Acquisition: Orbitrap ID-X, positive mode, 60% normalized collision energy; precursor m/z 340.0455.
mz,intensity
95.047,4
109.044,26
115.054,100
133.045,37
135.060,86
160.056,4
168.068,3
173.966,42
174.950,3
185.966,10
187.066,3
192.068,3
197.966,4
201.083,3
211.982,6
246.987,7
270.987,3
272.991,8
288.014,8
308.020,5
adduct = [M+H]+
formula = C14H15BrFN3O
fragments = 173.966 C4H5BrN3+; 135.060 C9H8F+; 115.054 C9H7+
smiles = c1ccc(F)c(C(C)(CNc2ncc(Br)cn2)OC)c1
